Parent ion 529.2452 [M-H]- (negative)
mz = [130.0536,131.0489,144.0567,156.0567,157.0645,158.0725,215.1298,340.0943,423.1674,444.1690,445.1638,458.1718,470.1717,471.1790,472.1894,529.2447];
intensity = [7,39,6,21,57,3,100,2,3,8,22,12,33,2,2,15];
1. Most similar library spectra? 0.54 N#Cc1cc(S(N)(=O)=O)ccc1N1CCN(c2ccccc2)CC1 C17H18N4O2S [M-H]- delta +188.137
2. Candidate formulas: C22H38N6O7S (+0.4 ppm), C31H35FN4OS (+1.7 ppm), C23H36F6N4OS (+2.0 ppm), C31H30N8O (-3.4 ppm); 152 CHNOPSFCl formulas within 5 ppm
3. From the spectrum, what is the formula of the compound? C31H30N8O
4. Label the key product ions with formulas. 470.1717 C28H20N7O-, 458.1718 C27H20N7O-, 445.1638 C26H19N7O-
5. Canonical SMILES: Cc1cccc(C)c1-n1c(=O)c2cnc(Nc3ccc(N4CCN(C)CC4)cc3)nc2n2c3ccccc3nc12
6. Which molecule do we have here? Lck Inhibitor
7. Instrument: Orbitrap ID-X
8. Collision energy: NCE 60%
